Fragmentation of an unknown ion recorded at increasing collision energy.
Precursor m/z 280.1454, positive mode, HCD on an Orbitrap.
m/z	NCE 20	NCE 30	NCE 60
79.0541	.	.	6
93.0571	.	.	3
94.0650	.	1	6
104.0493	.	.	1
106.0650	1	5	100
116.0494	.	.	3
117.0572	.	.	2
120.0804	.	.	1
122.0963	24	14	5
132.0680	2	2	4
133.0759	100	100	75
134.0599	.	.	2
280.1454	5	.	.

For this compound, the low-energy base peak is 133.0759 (C8H9N2+) and the high-energy base peak is 106.0650 (C7H8N+).
Identify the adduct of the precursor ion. [M+H]+
Major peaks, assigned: 133.0759 C8H9N2+, 122.0963 C8H12N+, 106.0650 C7H8N+
Molecular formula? C17H17N3O
Structure, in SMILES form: CCc1ccc(NC(=O)Nc2c[nH]c3ccccc23)cc1
